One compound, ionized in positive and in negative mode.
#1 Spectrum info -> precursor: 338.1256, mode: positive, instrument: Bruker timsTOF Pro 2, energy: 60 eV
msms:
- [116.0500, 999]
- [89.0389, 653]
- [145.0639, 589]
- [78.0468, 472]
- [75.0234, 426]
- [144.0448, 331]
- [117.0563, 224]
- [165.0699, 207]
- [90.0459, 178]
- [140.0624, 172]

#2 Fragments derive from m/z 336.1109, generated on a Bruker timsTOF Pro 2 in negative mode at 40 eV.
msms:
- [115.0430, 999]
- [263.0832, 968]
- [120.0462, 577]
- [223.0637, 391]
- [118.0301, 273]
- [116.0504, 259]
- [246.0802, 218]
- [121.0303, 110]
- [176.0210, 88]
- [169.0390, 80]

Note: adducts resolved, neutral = 337.1183 from 338.1256 as [M+H]+, 337.1182 from 336.1109 as [M-H]-.
Composition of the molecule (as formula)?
C17H15N5O3
Q: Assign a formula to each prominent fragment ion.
from the [M+H]+ precursor, 144.0448 C9H6NO+, 116.0500 C8H6N+, 89.0389 C7H5+, 78.0468 C6H6+, 75.0234 C6H3+
Predicted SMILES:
[N+](=O)([O-])c1ccc(CN(C)C(=O)c2cccc(-n3ccnn3)c2)cc1
